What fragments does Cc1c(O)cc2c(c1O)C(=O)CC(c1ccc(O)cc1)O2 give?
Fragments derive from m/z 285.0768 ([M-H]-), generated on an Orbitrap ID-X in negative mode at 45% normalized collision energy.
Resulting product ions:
{pic 65.0027 / 0.03; pic 77.0391 / 0.09 = C6H5-; pic 79.0183 / 0.25 = C5H3O-; pic 93.0340 / 0.12 = C6H5O-; pic 97.0289 / 0.10 = C5H5O2-; pic 119.0496 / 1.00 = C8H7O-; pic 121.0289 / 0.45 = C7H5O2-; pic 137.0238 / 0.03 = C7H5O3-; pic 145.0288 / 0.02 = C9H5O2-; pic 165.0185 / 0.74 = C8H5O4-; pic 179.0342 / 0.07 = C9H7O4-; pic 183.0291 / 0.03; pic 191.0341 / 0.08 = C10H7O4-; pic 285.0761 / 0.05 = C16H13O5-}
